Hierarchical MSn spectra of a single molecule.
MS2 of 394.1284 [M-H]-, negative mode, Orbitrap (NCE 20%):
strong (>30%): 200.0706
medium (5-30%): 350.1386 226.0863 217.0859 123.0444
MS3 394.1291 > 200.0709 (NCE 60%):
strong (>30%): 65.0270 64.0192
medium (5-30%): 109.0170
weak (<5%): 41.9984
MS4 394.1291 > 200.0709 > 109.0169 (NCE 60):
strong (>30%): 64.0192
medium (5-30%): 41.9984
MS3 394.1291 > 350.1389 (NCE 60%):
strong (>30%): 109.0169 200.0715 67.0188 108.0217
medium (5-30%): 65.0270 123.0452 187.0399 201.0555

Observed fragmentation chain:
C22H20NO6- -(C10H10O4)-> C12H10NO2- -(C7H7)-> C5H3NO2-
C22H20NO6- -(CO2)-> C21H20NO4-
Elemental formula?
C22H21NO6
Q: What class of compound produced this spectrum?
Organic acids and derivatives > Carboxylic acids and derivatives
Putative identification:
2-[3-(7-METHOXY-4-METHYL-2-OXO-2H-CHROMEN-3-YL)PROPANAMIDO]-2-PHENYLACETIC ACID
Write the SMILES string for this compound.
C(NC(=O)CCc1c(C)c2ccc(OC)cc2oc1=O)(C(=O)O)c1ccccc1
